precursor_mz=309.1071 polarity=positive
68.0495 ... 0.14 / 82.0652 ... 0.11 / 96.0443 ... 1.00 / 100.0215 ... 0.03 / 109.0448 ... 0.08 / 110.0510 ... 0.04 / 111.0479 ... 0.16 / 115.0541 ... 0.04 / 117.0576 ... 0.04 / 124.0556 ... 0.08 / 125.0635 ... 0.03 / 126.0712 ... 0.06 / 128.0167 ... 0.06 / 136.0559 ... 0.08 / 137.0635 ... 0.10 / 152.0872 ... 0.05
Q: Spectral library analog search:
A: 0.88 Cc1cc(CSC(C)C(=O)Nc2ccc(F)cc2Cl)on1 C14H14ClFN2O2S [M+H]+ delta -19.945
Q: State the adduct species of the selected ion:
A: [M+H]+
Q: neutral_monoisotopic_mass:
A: 308.0995
Q: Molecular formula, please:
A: C15H17FN2O2S
Q: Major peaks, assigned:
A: 136.0559 C8H7FN+; 96.0443 C5H6NO+; 68.0495 C4H6N+
Q: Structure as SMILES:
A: Cc1cc(CSC(C)C(=O)Nc2ccc(C)c(F)c2)on1
Q: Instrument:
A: Bruker timsTOF Pro 2
Q: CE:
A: 60 eV
Q: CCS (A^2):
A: 166.5
